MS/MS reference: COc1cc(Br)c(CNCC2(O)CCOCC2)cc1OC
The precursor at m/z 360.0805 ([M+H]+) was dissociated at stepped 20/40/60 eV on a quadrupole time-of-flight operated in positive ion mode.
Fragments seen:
228.9864 999
184.9602 106
107.0500 61
212.9553 29
135.0454 24
213.9628 23
183.9523 22
360.0812 21
Ion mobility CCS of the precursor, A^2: 178.6
